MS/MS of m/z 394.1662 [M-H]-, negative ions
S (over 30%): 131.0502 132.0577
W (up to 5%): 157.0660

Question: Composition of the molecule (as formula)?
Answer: C23H25NO5
Question: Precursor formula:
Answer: C23H24NO5-
Question: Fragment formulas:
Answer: 132.0577 C9H8O-, 131.0502 C9H7O-
Question: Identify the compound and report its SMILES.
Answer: c1cc(C2CC2C(=O)N2CCOC(CC(=O)O)C2)ccc1OCc1ccccc1
Question: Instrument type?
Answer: Bruker timsTOF Pro 2
Question: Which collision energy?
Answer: 60 eV
Question: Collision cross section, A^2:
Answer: 220.3
